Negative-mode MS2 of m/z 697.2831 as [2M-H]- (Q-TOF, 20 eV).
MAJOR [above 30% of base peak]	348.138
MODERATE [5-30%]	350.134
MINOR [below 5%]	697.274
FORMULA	C19H24ClNO3
PRECURSOR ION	C38H47Cl2N2O6-
FRAGMENTS	348.138 C19H23ClNO3-
